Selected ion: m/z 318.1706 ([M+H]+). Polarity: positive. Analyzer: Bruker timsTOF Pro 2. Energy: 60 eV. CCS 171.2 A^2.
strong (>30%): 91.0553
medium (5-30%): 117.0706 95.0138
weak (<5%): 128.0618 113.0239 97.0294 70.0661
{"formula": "C18H23NO4", "fragments": "117.0706 C9H9+; 95.0138 C5H3O2+; 91.0553 C7H7+", "smiles": "O=C(O)C1(C(=O)N2CCC(OCCCc3ccccc3)C2)CC1"}
